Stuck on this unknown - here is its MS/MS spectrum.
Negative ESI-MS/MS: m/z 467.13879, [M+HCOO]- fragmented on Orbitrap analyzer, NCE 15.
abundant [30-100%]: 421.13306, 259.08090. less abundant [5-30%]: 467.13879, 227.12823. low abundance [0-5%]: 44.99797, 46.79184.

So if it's [M+HCOO]-, the molecule itself is 467.13879 - 44.9982 = 422.1406 Da.
Formula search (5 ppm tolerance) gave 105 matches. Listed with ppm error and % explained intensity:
C23H15FN8 +0.5 ppm, 99%
C15H16F6N8 +0.9 ppm, 99%
C14H18N10O6 -1.2 ppm, 99%
C17H26O12 -4.4 ppm, 99%
Tie-break: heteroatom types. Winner C17H26O12 (-4.4 ppm, RDBE 5); runner-up C23H15FN8 needs more element kinds.
The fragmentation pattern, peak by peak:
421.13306 C17H25O12-, loss of formic acid from the adduct (CH2O2)
259.08090 C11H15O7-, loss of C7H12O7
Where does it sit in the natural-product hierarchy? Terpenoids > Monoterpenoids > Iridoids monoterpenoids
Anyone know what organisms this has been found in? Lamium album, Lamium amplexicaule, among others
What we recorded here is Lamalbid, with formula C17H26O12 and SMILES C1(C(=O)OC)=COC(OC2OC(CO)C(O)C(O)C2O)C2C1C(O)C(O)C2(C)O.
